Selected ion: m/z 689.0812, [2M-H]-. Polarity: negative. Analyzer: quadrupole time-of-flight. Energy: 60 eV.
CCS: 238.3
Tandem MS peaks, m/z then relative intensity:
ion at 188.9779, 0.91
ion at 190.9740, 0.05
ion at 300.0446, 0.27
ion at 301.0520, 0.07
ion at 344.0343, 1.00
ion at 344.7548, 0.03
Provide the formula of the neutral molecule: C14H16ClNO5S
Which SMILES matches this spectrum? CS(=O)(=O)c1ccc(Cl)c(C(=O)N2CCCC(C(=O)O)C2)c1
Known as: 1-(2-chloro-5-methanesulfonylbenzoyl)piperidine-3-carboxylic acid
